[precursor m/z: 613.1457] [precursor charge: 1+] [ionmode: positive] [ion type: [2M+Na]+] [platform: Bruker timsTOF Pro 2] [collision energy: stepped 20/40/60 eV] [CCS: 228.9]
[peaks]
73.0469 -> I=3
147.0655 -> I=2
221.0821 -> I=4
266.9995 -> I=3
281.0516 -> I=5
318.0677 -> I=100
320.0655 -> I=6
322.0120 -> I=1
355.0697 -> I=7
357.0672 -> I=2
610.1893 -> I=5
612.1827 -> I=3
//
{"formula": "C16H13N3OS", "groups": "amide; benzene ring; pyridine; thiazole", "name": "N-{4-[2-(pyridin-2-yl)-1,3-thiazol-4-yl]phenyl}acetamide", "smiles": "c1sc(-c2ccccn2)nc1-c1ccc(NC(C)=O)cc1"}
